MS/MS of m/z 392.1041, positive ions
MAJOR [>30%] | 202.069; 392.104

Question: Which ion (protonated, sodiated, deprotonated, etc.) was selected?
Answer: [M+H]+
Question: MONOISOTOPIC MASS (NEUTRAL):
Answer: 391.0966
Question: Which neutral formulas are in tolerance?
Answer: C12H16F2N7O4P (-0.3 ppm), C19H16F3N3OS (+0.5 ppm), C17H13N9OS (+1.1 ppm), C9H20ClF5N5O2P (+1.3 ppm), C17H21F3NO2PS (-3.7 ppm); 83 CHNOPSFCl formulas within 5 ppm
Question: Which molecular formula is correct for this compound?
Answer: C19H16F3N3OS
Question: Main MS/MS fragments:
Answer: 202.069 C12H12NS+
Question: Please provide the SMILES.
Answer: Cc1sc(CCNC(=O)c2ccc(C(F)(F)F)nc2)nc1-c1ccccc1
Question: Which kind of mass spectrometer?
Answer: Orbitrap ID-X
Question: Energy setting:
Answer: 20% (normalized)
